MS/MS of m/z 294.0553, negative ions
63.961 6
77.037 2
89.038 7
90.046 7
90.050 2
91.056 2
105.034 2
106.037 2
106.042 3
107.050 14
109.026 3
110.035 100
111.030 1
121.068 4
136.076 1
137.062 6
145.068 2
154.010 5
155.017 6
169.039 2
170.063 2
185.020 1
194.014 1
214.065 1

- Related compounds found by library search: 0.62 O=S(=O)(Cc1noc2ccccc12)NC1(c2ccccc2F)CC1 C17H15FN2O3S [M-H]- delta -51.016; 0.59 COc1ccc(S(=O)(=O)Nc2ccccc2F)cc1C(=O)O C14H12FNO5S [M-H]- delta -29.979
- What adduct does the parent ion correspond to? [M-H]-
- Monoisotopic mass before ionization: 295.0627
- So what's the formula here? C12H13N3O4S
- Precursor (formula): C12H12N3O4S-
- Formula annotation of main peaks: 155.017 C7H7O2S-; 110.035 C4H4N3O-; 107.050 C7H7O-; 90.046 C7H6-; 89.038 C7H5-
- Substructures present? methoxy, sulfonamide, benzene ring
- In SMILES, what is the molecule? COCc1cccc(S(=O)(=O)Nc2ccc(O)nn2)c1
- Instrument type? Bruker timsTOF Pro 2
- CE: 60 eV
- CCS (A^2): 175.4
